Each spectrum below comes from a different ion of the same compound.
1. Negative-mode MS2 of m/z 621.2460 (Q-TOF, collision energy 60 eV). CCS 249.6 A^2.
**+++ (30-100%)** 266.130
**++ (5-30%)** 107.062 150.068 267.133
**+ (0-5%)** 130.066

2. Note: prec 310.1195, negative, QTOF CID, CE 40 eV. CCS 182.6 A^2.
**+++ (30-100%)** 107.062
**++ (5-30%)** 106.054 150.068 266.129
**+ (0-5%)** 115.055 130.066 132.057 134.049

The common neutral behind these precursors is 311.1266 from 621.2460 as [2M-H]-, 311.1268 from 310.1195 as [M-H]-.
Q: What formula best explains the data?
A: C17H17N3O3
Q: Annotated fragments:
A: from the [M-H]- precursor, 266.129 C16H16N3O-; 150.068 C7H8N3O-; 130.066 C9H8N-; 107.062 C6H7N2-; 106.054 C6H6N2-
Q: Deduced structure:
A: c1(C2CC2)nc(C(=O)NC2CC(C(=O)O)c3ccccc32)c[nH]1
